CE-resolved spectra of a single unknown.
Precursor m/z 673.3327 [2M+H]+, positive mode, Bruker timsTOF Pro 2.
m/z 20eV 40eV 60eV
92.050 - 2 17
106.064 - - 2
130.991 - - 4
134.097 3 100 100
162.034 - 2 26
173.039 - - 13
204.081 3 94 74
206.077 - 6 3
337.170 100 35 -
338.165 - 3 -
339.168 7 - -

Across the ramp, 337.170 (C16H25N4O2S+) is the base peak at the low end and 134.097 (C9H12N+) at the high end.
Which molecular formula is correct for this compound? C16H24N4O2S. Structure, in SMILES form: CC(C)C(c1cccnc1)N(C)S(=O)(=O)c1cn(C(C)C)cn1. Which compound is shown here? N-methyl-N-[2-methyl-1-(pyridin-3-yl)propyl]-1-(propan-2-yl)-1H-imidazole-4-sulfonamide.
